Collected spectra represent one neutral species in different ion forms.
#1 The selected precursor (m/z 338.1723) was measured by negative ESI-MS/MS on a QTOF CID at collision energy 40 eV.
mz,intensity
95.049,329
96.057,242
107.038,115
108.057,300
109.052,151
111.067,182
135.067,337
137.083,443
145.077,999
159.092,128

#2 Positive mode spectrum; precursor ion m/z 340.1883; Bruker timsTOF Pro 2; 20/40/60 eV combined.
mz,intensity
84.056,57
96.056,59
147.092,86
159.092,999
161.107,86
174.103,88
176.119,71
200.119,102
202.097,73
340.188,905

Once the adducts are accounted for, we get 339.1796 from 338.1723 as [M-H]-, 339.1810 from 340.1883 as [M+H]+.
- Composition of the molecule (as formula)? C17H21N7O
- Peak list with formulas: from the [M+H]+ precursor, 200.119 C12H14N3+; 174.103 C10H12N3+; 161.107 C10H13N2+; 159.092 C10H11N2+; 147.092 C9H11N2+
- Translate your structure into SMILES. Cc1cccc2nc(CNC(=O)C3Cn4c(C)nnc4CN3)n(C)c12
